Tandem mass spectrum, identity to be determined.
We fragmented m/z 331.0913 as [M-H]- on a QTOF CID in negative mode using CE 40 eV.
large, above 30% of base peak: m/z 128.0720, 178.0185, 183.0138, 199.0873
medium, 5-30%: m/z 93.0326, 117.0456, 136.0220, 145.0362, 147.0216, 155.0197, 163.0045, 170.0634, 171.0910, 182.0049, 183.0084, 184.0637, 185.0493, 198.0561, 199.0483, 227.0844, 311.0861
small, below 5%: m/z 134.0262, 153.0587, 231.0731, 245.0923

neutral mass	332.0984
precursor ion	C14H14F3N2O4-
fragments	183.0138 C8H3F2NO2-, 178.0185 C8H3FN2O2-, 128.0720 C6H10NO2-
formula	C14H15F3N2O4
rdbe	7
groups	carboxylic acid, amide, pyridine, piperidine, trifluoromethyl
smiles	O=C(O)C1CCN(C(=O)c2ncccc2OCC(F)(F)F)CC1
